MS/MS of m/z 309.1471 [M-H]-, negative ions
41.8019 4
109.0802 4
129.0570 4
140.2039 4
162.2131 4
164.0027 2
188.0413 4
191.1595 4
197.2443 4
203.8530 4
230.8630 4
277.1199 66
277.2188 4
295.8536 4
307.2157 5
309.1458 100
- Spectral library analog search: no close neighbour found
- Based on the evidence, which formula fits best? C16H18N6O
- Fragment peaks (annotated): 277.1199 C15H13N6-
- Which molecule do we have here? 5-({[(2R,4R)-4-methoxy-1-(pyrimidin-4-yl)pyrrolidin-2-yl]methyl}amino)pyridine-2-carbonitrile
- Top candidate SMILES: COC1CC(CNc2ccc(C#N)nc2)N(c2ccncn2)C1
- MS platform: Bruker timsTOF Pro 2
- Which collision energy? 20/40/60 eV combined
- CCS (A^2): 186.7
